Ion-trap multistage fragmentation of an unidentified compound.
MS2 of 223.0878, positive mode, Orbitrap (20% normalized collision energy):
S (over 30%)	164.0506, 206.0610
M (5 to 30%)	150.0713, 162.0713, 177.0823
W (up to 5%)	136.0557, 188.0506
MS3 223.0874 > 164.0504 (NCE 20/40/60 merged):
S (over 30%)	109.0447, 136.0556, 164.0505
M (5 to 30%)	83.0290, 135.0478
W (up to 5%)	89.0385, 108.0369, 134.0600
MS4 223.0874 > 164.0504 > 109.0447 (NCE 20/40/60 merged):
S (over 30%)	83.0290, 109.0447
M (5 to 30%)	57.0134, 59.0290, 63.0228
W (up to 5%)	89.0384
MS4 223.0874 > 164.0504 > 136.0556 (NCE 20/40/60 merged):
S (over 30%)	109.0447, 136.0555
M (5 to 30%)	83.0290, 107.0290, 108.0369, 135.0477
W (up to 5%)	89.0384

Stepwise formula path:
C11H12FN2O2+ -(C2H5NO)-> C9H7FNO+ -(C2HNO)-> C7H6F+
C11H12FN2O2+ -(C2H5NO)-> C9H7FNO+ -(CO)-> C8H7FN+
- Which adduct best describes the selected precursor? [M+H]+
- From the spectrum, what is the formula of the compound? C11H11FN2O2
- Proper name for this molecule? 6-Fluoro-DL-tryptophan
- Any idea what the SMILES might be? NC(Cc1c[nH]c2cc(F)ccc12)C(=O)O
